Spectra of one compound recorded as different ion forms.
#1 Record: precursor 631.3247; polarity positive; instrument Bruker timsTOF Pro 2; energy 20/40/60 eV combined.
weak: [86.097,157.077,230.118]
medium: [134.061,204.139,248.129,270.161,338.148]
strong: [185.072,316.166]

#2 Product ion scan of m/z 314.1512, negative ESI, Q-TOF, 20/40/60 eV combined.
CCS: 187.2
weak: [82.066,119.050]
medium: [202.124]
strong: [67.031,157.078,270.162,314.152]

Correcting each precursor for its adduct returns 315.1587 from 631.3247 as [2M+H]+, 315.1585 from 314.1512 as [M-H]-.
Formula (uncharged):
C17H21N3O3
For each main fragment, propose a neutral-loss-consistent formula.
from the [2M+H]+ precursor, 316.166 C17H22N3O3+; 270.161 C16H20N3O+; 248.129 C14H18NO3+; 185.072 C11H9N2O+; 134.061 C8H8NO+
Assigned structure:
CCC(C)C(NC(=O)c1ccc(Cn2cccn2)cc1)C(=O)O
